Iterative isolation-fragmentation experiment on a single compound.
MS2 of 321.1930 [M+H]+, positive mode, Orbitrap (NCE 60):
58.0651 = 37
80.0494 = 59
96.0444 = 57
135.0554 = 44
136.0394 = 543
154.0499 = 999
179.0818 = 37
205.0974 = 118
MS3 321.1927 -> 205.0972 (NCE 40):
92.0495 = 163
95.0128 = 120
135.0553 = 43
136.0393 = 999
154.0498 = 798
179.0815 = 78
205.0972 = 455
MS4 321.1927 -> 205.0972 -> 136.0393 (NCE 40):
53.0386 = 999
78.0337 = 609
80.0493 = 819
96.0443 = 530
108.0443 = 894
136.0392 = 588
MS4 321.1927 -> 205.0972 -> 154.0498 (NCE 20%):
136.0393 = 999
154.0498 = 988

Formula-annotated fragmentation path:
C16H25N4O3+ -(C5H12N2O)-> C11H13N2O2+ -(C4H7N)-> C7H6NO2+
FORMULA	C16H24N4O3
SMILES	Cn1cccc(C(=O)N2CCCN(CC(=O)NCC)CC2)c1=O
NAME	N-ethyl-2-[4-(1-methyl-2-oxo-1,2-dihydropyridine-3-carbonyl)-1,4-diazepan-1-yl]acetamide
